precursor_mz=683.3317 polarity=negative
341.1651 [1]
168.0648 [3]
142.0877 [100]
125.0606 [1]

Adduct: [2M-H]-
Formula: C18H22N4O3
Smiles: O=C(Nc1cnn(Cc2ccccc2)c1)NC1CCC(C(=O)O)CC1
Instrument: Bruker timsTOF Pro 2
Collision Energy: 60 eV
Ccs: 285.6
